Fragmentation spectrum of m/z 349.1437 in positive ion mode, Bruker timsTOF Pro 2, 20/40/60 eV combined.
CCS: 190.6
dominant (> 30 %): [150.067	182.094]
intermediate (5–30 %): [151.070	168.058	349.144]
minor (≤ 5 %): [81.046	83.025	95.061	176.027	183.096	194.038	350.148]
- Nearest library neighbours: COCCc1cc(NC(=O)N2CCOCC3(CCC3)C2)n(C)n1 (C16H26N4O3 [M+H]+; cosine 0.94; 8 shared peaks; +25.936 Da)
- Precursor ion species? [M+H]+
- what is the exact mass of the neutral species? 348.1353
- Formulas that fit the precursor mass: C12H24ClF3N4S (+0.6 ppm), C17H21ClN4O2 (+3.2 ppm), C12H26FO8P (+4.3 ppm), C15H22F6S (+5.1 ppm), C11H22F2N2O8 (+5.7 ppm); 82 CHNOPSFCl formulas within 10 ppm
- Which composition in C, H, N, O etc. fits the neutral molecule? C17H21ClN4O2
- Major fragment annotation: 176.027 C10H7ClN+, 168.058 C9H11ClN+, 83.025 C3H3N2O+
- What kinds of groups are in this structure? methoxy; urea; benzene ring; pyrazole; aryl chloride
- Proposed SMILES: C(COC)c1cc(NC(=O)N2CCc3cc(Cl)ccc3C2)n(C)n1
